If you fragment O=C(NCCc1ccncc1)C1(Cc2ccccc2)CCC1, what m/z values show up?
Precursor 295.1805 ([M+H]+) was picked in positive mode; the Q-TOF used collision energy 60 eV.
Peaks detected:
+++ > 30 %: 106.066 [C7H8N+]
++ 5–30 %: 77.040 [C6H5+]	78.035 [C5H4N+]	91.055 [C7H7+]
+ ≤ 5 %: 79.055 [C6H7+]
